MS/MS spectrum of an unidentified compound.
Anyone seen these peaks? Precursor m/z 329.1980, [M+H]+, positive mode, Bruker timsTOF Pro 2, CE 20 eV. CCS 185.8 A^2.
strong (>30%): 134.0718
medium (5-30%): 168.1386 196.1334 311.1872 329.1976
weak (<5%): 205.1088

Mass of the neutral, [M+H]+ basis: 329.1980 - 1.0073 = 328.1907 Da
Within 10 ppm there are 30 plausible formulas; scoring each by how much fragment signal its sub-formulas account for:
C15H25FN4O3 -1.1 ppm, 97%
C18H24N4O2 +2.4 ppm, 100%
C16H29N2O3P -2.6 ppm, 100%
C17H29ClN2O2 -3.1 ppm, 100%
C11H21FN10O +7.1 ppm, 100%
Equal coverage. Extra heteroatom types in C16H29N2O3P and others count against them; C18H24N4O2 stands (+2.4 ppm, RDBE 9).
Fragment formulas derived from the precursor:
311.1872 C18H23N4O+, loss of water (H2O)
205.1088 C10H13N4O+, loss of C8H12O
196.1334 C11H18NO2+, loss of C7H7N3
168.1386 C10H18NO+, loss of C8H7N3O
134.0718 C7H8N3+, loss of C11H17NO2
Bond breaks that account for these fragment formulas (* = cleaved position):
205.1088 *NC(C)C(=O)Nc1cccc2[nH]cnc12
196.1334 *C(=O)C(C)NC(=O)CC1CCCCC1
168.1386 *C(C)NC(=O)CC1CCCCC1
134.0718 *Nc1cccc2[nH]cnc12
Candidate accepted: CC(NC(=O)CC1CCCCC1)C(=O)Nc1cccc2[nH]cnc12, C18H24N4O2.
